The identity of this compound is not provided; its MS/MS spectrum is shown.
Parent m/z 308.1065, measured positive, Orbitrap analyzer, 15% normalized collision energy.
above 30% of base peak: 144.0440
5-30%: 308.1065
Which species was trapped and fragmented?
[M+H]+
Determine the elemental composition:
C14H17N3O3S
Candidate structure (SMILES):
CS(=O)(=O)N1CCN(C(=O)c2cccc3cc[nH]c23)CC1
